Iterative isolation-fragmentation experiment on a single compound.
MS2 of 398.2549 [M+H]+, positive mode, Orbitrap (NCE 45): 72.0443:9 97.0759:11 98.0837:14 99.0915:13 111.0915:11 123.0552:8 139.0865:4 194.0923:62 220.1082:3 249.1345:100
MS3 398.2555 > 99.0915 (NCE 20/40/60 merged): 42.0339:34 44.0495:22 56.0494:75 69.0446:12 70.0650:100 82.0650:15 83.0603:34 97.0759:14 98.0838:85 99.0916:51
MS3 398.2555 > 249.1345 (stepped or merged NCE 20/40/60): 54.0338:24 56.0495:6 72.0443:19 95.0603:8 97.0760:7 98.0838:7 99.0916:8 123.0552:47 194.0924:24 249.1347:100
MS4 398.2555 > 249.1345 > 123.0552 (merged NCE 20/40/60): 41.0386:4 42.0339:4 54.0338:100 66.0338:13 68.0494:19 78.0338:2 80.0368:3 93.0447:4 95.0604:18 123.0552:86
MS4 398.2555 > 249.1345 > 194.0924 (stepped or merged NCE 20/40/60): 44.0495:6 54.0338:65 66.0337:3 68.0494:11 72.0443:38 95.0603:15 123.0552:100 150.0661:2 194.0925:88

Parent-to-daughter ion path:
C22H32N5O2+ -(C17H21N3O2)-> C5H11N2+
C22H32N5O2+ -(C10H15N)-> C12H17N4O2+ -(C6H10N2O)-> C6H7N2O+
C22H32N5O2+ -(C10H15N)-> C12H17N4O2+ -(C3H5N)-> C9H12N3O2+
Provide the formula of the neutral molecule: C22H31N5O2
Proposed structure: c1(C(=O)N2CCN(C)CC2)cc(C)n(CC(=O)N(CCCC)c2ccccc2)n1
